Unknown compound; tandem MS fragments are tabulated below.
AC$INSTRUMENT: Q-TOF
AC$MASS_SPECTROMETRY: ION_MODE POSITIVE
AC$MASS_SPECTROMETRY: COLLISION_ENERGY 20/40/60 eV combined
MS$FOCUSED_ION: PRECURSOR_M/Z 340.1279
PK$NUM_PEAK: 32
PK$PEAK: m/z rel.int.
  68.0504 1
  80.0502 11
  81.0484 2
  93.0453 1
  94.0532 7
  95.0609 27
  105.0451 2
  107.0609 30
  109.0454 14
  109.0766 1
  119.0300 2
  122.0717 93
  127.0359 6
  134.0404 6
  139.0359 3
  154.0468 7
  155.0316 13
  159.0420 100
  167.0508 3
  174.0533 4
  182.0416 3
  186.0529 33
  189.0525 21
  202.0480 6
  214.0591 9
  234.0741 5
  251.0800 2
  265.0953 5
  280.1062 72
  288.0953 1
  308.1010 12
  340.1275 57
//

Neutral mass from [M+H]+: 340.1279 - 1.0073 = 339.1206 Da.
Of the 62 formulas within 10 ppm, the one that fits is C16H16F3N3O2 (+3.4 ppm, RDBE 9).
Reading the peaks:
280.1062 C14H13F3N3+, loss of C2H4O2
189.0525 C9H8F3O+, loss of C7H9N3O
186.0529 C9H7F3N+, loss of C7H10N2O2
159.0420 C8H6F3+, loss of C8H11N3O2
122.0717 C6H8N3+, loss of C10H9F3O2
107.0609 C6H7N2+, loss of C10H10F3NO2
95.0609 C5H7N2+, loss of C11H10F3NO2
Formula C16H16F3N3O2 - structure COC(C(=O)N1CCc2nc[nH]c2C1)c1ccccc1C(F)(F)F.
